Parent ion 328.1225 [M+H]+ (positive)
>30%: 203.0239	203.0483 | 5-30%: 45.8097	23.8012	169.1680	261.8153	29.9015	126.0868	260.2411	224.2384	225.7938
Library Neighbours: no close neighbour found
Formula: C16H17N5OS
Smiles: O=C(NCCCn1ccnc1)Nc1cc(-c2ccccc2)ns1
Instrument: Bruker timsTOF Pro 2
Collision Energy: 40 eV
Ccs: 241.1
